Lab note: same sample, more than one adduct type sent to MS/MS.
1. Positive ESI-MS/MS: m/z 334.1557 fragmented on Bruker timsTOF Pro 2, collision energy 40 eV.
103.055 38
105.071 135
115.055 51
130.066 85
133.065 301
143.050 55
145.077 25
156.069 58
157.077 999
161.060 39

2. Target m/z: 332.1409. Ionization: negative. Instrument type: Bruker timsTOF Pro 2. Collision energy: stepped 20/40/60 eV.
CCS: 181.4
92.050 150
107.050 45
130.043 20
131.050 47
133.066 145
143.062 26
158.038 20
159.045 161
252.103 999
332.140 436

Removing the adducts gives 333.1484 from 334.1557 as [M+H]+, 333.1482 from 332.1409 as [M-H]-.
- Give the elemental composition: C20H19N3O2
- What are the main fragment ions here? from the [M+H]+ precursor, 157.077 C10H9N2+, 156.069 C10H8N2+, 133.065 C9H9O+, 130.066 C9H8N+, 105.071 C8H9+
- Deduced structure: O=C(NCc1nccn1-c1ccccc1)C1CC1c1cccc(O)c1
